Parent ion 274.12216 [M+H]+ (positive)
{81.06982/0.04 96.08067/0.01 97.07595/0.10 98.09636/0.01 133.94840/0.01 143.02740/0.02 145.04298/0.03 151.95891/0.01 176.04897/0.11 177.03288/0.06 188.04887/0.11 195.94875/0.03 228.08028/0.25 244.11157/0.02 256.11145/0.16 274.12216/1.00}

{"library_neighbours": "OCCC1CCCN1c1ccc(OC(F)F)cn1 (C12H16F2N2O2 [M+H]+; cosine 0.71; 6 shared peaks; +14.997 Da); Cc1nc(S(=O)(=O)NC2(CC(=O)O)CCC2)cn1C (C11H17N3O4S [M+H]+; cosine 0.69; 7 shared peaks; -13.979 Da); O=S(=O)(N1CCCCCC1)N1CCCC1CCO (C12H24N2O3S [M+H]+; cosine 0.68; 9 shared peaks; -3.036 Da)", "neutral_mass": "273.1147", "candidate_formulas": "C11H19N3O3S (+0.6 ppm), C19H15NO (-1.8 ppm), C11H17ClFN5 (-2.8 ppm); 14 CHNOPSFCl formulas within 5 ppm", "formula": "C11H19N3O3S", "smiles": "Cc1nc(S(=O)(=O)N2CCCC2CCO)cn1C", "instrument": "Orbitrap ID-X", "collision_energy": "NCE 20%"}
